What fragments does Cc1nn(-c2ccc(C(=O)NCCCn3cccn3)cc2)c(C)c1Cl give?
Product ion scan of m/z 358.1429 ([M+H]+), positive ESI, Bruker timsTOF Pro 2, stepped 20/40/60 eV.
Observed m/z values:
# tall (above 30% of base peak)
233.049 [C12H10ClN2O+] / 290.107 [C15H17ClN3O+]
# medium (5-30%)
358.144 [C18H21ClN5O+] / 164.027 / 205.053 [C11H10ClN2+] / 169.076 [C11H9N2+] / 170.084 [C11H10N2+]
# short (below 5%)
128.051 [C9H6N+] / 129.058 [C9H7N+] / 109.077 [C6H9N2+] / 142.073
